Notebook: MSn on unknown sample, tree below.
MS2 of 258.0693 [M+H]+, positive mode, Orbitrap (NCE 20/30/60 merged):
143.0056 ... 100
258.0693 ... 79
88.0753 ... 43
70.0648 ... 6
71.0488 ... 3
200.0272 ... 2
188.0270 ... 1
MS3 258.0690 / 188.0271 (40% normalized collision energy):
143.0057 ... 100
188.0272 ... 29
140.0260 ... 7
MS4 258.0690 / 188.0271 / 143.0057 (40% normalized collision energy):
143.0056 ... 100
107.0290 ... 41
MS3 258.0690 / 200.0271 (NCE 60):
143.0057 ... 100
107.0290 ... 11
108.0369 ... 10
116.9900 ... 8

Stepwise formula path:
C12H14ClFNO2+, minus C4H6O gives C8H8ClFNO+, minus CH3NO gives C7H5ClF+
C12H14ClFNO2+, minus C3H6O gives C9H8ClFNO+
FORMULA: C12H13ClFNO2
SMILES: O=C(Cc1c(F)cccc1Cl)N1CC(CO)C1
